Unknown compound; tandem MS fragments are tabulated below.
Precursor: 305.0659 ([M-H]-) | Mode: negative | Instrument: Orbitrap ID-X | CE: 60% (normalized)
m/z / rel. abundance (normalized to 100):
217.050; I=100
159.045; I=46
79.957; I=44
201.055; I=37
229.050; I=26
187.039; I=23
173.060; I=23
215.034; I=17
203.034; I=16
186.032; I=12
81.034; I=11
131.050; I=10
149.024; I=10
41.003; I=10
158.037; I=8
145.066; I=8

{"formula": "C15H14O7", "smiles": "COC(C=Cc1c(O)cc2cc(C)oc(=O)c2c1O)C(=O)O"}
